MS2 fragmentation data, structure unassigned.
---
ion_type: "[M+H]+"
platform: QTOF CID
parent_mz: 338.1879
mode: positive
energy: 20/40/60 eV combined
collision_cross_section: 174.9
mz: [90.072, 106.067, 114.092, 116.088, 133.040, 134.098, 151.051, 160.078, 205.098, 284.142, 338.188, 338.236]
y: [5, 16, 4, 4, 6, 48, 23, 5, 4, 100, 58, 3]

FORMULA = C17H24FN3O3
RDBE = 7
SMILES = O=C(NCc1ccnc(OC2CCC2)c1)N1CCCOC(CF)C1
